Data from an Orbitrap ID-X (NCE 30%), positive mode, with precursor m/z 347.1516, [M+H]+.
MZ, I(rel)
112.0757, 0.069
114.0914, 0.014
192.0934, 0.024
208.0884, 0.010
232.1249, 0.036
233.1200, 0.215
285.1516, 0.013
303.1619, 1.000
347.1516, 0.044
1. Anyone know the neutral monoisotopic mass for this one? 346.1441
2. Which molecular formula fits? C17H19FN4O3
3. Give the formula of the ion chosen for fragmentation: C17H20FN4O3+
4. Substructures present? carboxylic acid; amide; benzene ring; aryl fluoride
5. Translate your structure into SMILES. CC(C)(C(=O)O)C(=O)N1CCn2c(Cc3ccccc3F)nnc2C1
6. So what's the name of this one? 3-{3-[(2-fluorophenyl)methyl]-5H,6H,7H,8H-[1,2,4]triazolo[4,3-a]pyrazin-7-yl}-2,2-dimethyl-3-oxopropanoic acid
